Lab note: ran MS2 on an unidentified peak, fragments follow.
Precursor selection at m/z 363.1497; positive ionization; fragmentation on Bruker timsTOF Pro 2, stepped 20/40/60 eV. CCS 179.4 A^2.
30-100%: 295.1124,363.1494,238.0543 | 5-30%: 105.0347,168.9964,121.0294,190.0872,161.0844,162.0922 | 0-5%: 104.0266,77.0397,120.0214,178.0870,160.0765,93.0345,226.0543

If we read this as [M+H]+, the neutral should be 363.1497 - 1.0073 = 362.1424 Da.
Exam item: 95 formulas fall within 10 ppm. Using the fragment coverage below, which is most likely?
C17H20ClFN6 +0.6 ppm, 100%
C12H17F3N8O2 -0.6 ppm, 100%
C17H22N4O3S +3.2 ppm, 100%
Although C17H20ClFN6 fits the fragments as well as C17H22N4O3S does, the formula is C17H22N4O3S (+3.2 ppm, RDBE 9).
Annotated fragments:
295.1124 C14H19N2O3S+, loss of C3H4N2
238.0543 C11H12NO3S+, loss of C6H11N3
168.9964 C7H5O3S+, loss of C10H18N4
162.0922 C10H12NO+, loss of C7H11N3O2S
105.0347 C7H5O+, loss of C10H18N4O2S; benzoyl
77.0397 C6H5+, loss of C11H18N4O3S; phenyl
Fragmentation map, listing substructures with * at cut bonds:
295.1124 *CCCNC(=O)c1cccc(S(=O)(=O)N2CCCC2)c1
238.0543 *C(=O)c1cccc(S(=O)(=O)N2CCCC2)c1
168.9964 *C(=O)c1cccc(S(*)(=O)=O)c1
162.0922 *CCCNC(=O)c1cccc(*)c1
Spectrum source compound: c1cncn1CCCNC(=O)c1cccc(S(=O)(=O)N2CCCC2)c1, C17H22N4O3S.
